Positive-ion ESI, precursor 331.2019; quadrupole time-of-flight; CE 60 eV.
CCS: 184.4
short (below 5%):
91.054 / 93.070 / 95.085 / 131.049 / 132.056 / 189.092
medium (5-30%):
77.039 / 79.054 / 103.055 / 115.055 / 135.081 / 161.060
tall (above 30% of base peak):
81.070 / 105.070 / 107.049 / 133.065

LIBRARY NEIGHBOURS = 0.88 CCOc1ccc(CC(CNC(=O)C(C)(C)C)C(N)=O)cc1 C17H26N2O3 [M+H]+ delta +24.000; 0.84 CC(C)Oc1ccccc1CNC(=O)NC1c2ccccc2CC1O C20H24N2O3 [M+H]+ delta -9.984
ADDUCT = [M+H]+
NEUTRAL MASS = 330.1943
FORMULA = C19H26N2O3
FRAGMENTS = 161.060 C10H9O2+, 135.081 C9H11O+, 133.065 C9H9O+, 107.049 C7H7O+, 105.070 C8H9+, 81.070 C6H9+, 79.054 C6H7+, 77.039 C6H5+
SMILES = c1cc(OCC)ccc1CC(CNC(=O)C1CC=CCC1)C(N)=O
